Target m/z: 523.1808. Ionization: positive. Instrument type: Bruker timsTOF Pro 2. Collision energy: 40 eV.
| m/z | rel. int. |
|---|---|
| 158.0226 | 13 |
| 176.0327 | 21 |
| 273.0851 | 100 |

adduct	[2M+Na]+
formula	C12H14N2O4
smiles	O=C(O)C1CCCN1C(=O)Cn1ccccc1=O
